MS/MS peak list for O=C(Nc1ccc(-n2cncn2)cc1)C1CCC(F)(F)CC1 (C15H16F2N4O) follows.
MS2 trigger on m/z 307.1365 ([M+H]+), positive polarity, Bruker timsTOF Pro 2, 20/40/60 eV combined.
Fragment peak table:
mz 79.055 intensity 3
mz 99.061 intensity 6 <C6H8F+>
mz 107.059 intensity 3
mz 117.047 intensity 2
mz 132.056 intensity 2
mz 133.064 intensity 3
mz 134.072 intensity 12
mz 160.075 intensity 4 <C10H10NO+>
mz 161.082 intensity 6 <C8H9N4+>
mz 162.068 intensity 6
mz 215.093 intensity 21 <C11H11N4O+>
mz 287.131 intensity 19 <C15H16FN4O+>
mz 307.138 intensity 100 <C15H17F2N4O+>
